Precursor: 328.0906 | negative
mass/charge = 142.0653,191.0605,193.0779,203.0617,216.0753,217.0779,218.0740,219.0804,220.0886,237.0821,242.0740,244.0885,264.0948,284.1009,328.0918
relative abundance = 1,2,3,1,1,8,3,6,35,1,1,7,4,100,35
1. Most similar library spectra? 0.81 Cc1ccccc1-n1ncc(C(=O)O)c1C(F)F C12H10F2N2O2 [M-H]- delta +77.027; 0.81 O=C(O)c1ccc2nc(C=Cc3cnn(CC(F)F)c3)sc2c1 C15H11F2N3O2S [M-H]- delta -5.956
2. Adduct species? [M-H]-
3. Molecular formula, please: C17H13F2N3O2
4. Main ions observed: 284.1009 C16H12F2N3-, 244.0885 C16H10N3-, 220.0886 C14H10N3-
5. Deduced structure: n1cc(C=Cc2ccc3cc(C(=O)O)ccc3n2)cn1CC(F)F
6. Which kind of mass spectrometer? Bruker timsTOF Pro 2
7. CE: 20/40/60 eV combined
8. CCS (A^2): 184.9
